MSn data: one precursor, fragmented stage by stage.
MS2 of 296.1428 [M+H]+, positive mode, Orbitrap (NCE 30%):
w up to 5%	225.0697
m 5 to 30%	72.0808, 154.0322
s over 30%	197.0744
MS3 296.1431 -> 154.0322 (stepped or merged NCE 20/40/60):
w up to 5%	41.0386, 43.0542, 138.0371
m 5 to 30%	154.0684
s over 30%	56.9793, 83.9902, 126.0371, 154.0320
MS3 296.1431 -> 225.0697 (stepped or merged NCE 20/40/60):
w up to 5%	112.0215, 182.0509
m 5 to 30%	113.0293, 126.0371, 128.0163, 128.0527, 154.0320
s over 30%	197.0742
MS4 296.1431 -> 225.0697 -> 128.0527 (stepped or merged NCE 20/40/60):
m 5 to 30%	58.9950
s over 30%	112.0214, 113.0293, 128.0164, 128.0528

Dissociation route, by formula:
C14H22N3O2S+ -(C7H14N2O)-> C7H8NOS+
C14H22N3O2S+ -(C4H9N)-> C10H13N2O2S+ -(C4H3NO2)-> C6H10NS+
formula: C14H21N3O2S
smiles: CC(NC(=O)c1cnc(C(C)C)s1)C(=O)N1CCCC1
